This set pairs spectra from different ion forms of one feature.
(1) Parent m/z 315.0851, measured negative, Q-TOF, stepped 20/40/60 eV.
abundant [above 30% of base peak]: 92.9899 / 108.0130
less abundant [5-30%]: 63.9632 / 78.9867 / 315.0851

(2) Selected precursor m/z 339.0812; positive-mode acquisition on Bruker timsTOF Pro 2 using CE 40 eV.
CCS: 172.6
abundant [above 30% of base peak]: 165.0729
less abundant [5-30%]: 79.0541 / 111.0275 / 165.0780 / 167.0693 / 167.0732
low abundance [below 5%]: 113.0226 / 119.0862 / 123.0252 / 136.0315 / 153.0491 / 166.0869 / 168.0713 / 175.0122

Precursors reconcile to 316.0924 from 315.0851 as [M-H]-; 316.0920 from 339.0812 as [M+Na]+.
{"formula": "C13H20N2O3S2", "fragments": "from the [M+Na]+ precursor, 165.0729 C10H13S+; 123.0252 C7H7S+; 111.0275 C6H7S+", "smiles": "CNS(=O)(=O)CC(=O)NCc1cc2c(s1)CCCCC2"}
